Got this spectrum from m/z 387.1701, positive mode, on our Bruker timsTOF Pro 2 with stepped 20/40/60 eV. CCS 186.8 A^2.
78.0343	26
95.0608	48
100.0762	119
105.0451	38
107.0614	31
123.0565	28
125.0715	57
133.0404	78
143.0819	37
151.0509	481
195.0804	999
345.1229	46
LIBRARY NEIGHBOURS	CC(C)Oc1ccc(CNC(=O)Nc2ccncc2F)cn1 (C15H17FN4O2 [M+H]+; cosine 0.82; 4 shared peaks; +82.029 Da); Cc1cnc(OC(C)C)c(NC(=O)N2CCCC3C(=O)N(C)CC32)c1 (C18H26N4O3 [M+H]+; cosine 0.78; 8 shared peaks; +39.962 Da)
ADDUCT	[M+H]+
CANDIDATE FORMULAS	C16H26N4O5S (+1.1 ppm), C19H23ClN6O (+1.6 ppm), C18H36Cl2S2 (-1.9 ppm); 102 CHNOPSFCl formulas within 10 ppm
FORMULA	C16H26N4O5S
NEUTRAL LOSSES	C3H6 (propene) to 345.1229
DIAGNOSTIC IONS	100.0762 = methylene-morpholinium
SMILES	Cc1cnc(OC(C)C)c(NC(=O)N2CCOCC2CNS(C)(=O)=O)c1
NAME	3-(methanesulfonamidomethyl)-N-[5-methyl-2-(propan-2-yloxy)pyridin-3-yl]morpholine-4-carboxamide
